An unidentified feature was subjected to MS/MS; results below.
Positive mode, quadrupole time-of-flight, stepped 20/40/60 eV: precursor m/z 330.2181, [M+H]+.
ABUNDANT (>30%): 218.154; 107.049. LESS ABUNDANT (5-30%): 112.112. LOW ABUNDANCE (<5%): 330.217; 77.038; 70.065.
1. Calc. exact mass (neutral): 329.2103
2. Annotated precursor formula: C19H28N3O2+
3. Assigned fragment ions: 218.154 C14H20NO+; 112.112 C7H14N+; 107.049 C7H7O+; 77.038 C6H5+; 70.065 C4H8N+
4. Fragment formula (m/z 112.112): C7H14N+
5. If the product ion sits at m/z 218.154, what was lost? C5H8N2O
6. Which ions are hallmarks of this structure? 107.049 = hydroxybenzyl, 77.038 = phenyl
7. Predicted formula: C19H27N3O2
8. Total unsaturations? 8
9. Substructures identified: phenol; tertiary amine; benzene ring; piperidine
10. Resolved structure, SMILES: CC(C)c1nnc(CN2CCC(CCc3ccc(O)cc3)CC2)o1
11. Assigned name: 4-[2-(1-{[5-(propan-2-yl)-1,3,4-oxadiazol-2-yl]methyl}piperidin-4-yl)ethyl]phenol
